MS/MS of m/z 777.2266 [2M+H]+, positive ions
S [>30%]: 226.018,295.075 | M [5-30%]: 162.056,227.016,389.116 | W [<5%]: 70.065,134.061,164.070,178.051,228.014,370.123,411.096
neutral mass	388.1093
formula	C19H20N2O5S
smiles	O=C1NCCOc2ccc(S(=O)(=O)N3CCC(Oc4ccccc4)C3)cc21
instrument	Bruker timsTOF Pro 2
collision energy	60 eV
ccs	255.8
